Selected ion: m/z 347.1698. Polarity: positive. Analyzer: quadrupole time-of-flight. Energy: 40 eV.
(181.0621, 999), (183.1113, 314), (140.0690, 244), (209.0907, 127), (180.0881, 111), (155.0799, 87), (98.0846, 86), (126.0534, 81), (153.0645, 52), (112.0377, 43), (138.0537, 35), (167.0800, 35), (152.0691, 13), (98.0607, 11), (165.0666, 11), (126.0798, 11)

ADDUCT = [M+H]+
FORMULA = C15H21F3N4O2
FRAGMENTS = 209.0907 C8H12F3N2O+; 183.1113 C7H14F3N2+; 140.0690 C5H9F3N+
SMILES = C1CN(CC(F)(F)F)CCCN1C(=O)Nc1c(C)noc1C1CC1
